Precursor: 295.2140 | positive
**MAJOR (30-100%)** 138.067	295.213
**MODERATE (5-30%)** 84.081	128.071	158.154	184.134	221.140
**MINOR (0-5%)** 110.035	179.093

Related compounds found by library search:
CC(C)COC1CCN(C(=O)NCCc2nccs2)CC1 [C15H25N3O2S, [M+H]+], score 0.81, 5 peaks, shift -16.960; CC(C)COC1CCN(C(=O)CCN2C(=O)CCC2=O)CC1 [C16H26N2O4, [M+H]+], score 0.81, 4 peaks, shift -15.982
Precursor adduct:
[M+H]+
What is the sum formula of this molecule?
C15H26N4O2
Are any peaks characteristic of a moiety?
84.081 = tetrahydropyridinium (piperidine type)
Give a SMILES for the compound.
CCn1cc(NC(=O)N2CCC(OCC(C)C)CC2)cn1
MS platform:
Bruker timsTOF Pro 2
Collision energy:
20 eV
